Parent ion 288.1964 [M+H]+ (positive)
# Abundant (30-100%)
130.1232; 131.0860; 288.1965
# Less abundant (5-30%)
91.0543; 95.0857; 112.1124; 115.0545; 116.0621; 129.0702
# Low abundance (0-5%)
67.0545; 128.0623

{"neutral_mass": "287.1885", "candidate_formulas": "C11H25N7S (-0.3 ppm), C18H25NO2 (+2.1 ppm), C8H23F2N7O2 (+3.5 ppm), C13H25F4NO (+6.6 ppm); 8 CHNOPSFCl formulas within 10 ppm", "formula": "C18H25NO2", "smiles": "CC1CC(CO)CCN1C(=O)Cc1cccc(C2CC2)c1", "instrument": "Bruker timsTOF Pro 2", "collision_energy": "stepped 20/40/60 eV", "ccs": "174.8"}
